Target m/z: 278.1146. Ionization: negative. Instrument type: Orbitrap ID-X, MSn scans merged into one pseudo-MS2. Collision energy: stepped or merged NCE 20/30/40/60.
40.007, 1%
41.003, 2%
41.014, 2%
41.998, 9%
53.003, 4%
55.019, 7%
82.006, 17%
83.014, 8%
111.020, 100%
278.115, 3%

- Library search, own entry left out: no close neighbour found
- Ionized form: [M-H]-
- Proposed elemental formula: C13H17N3O4
- Fragmentation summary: 111.020 C4H3N2O2-; 55.019 C3H3O-; 53.003 C3HO-; 41.998 CNO-
- What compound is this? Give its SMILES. C(Cn1[nH]c(=O)ccc1=O)C(=O)N1CCC2CC2(O)C1
